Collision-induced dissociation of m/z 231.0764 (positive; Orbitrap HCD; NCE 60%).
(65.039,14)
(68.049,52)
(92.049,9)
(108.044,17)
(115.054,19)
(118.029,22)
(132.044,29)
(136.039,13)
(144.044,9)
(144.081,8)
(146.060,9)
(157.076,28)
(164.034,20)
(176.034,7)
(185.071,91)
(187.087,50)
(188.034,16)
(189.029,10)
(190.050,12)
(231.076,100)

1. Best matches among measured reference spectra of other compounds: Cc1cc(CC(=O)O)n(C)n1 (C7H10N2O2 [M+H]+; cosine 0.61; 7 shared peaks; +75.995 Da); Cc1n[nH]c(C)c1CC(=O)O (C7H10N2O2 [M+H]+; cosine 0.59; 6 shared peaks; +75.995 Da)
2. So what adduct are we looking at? [M+H]+
3. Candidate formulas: C12H10N2O3 (-0.1 ppm), C5H16ClN4O2P (-3.5 ppm), C7H13F3N2OS (-4.1 ppm), C6H16Cl2N4O (-4.3 ppm); 9 CHNOPSFCl formulas within 5 ppm
4. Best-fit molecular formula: C12H10N2O3
5. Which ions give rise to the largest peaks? 189.029 C9H5N2O3+; 188.034 C10H6NO3+; 187.087 C11H11N2O+; 185.071 C11H9N2O+; 157.076 C10H9N2+
6. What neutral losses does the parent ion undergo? CO2 (carbon dioxide) to 187.087, CH2O2 (formic acid (or H2O + CO)) to 185.071
7. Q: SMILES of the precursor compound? O=C(O)c1ccc2c(=O)n3c(nc2c1)CCC3
